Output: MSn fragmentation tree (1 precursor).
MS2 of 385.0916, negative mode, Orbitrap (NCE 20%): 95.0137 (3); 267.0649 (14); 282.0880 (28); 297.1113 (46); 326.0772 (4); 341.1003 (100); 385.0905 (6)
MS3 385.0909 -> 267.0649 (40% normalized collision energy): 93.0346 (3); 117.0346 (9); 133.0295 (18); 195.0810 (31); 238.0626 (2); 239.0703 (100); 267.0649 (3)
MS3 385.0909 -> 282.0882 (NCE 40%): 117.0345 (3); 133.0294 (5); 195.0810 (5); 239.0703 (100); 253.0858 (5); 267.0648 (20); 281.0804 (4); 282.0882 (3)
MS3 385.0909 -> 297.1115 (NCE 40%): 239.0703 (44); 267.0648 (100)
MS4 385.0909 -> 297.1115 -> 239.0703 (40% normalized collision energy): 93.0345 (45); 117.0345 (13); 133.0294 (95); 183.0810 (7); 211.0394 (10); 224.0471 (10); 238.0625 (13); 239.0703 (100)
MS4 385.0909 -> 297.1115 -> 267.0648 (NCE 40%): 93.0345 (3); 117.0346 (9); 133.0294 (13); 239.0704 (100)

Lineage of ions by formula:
C20H17O8- -(C4H6O4)-> C16H11O4-
C20H17O8- -(C3H3O4)-> C17H14O4-
C20H17O8- -(C2O4)-> C18H17O4- -(C3H6O)-> C15H11O3-
C20H17O8- -(C2O4)-> C18H17O4- -(C2H6)-> C16H11O4-
Ionization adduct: [M-H]-
Suggest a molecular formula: C20H18O8
Which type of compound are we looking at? Benzenoids > Benzene and substituted derivatives > Biphenyls and derivatives
2D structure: COc1cc(C2=CC(=O)OC2CC(=O)O)c(OC)c(O)c1-c1ccc(O)cc1
